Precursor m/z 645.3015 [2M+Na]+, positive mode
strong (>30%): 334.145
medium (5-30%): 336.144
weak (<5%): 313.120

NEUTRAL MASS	311.1555
FORMULA	C16H25NO3S
PRECURSOR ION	C32H50N2NaO6S2+
INSTRUMENT	Bruker timsTOF Pro 2
COLLISION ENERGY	40 eV
CCS	244.4
